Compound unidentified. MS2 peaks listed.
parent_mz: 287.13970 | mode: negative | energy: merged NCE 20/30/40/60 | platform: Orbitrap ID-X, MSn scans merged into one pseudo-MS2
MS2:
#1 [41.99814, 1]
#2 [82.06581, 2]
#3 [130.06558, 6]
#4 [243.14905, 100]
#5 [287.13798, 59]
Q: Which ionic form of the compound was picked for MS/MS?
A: [M-H]-
Q: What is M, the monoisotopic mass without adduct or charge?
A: 288.1474
Q: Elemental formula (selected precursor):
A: C16H19N2O3-
Q: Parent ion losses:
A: CO2 (carbon dioxide) to 243.14905
Q: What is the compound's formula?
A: C16H20N2O3
Q: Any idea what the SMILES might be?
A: CC(CC)C(NC(=O)c1ccc2c(ccn2C)c1)C(=O)O
Q: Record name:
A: (2S,3R)-3-methyl-2-(1-methyl-1H-indole-5-carboxamido)pentanoic acid
